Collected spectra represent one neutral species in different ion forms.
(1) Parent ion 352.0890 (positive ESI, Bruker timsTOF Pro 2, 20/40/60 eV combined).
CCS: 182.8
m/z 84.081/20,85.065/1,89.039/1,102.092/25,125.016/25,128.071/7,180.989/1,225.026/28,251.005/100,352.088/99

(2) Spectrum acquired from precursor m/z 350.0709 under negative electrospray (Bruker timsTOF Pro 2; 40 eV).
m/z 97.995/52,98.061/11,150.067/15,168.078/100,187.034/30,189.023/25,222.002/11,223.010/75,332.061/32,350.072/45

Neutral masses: 351.0817 from 352.0890 as [M+H]+, 351.0782 from 350.0709 as [M-H]-.
Which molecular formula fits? C16H18ClN3O2S
Fragment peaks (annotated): from the [M-H]- precursor, 332.061 C16H15ClN3OS-; 223.010 C10H8ClN2S-; 187.034 C10H7N2S-; 98.061 C5H8NO-; 97.995 C3H2N2S-
In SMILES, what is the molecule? OC1CCCN(C(=O)Nc2ncc(Cc3ccccc3Cl)s2)C1
Compound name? N-{5-[(2-chlorophenyl)methyl]-1,3-thiazol-2-yl}-3-hydroxypiperidine-1-carboxamide
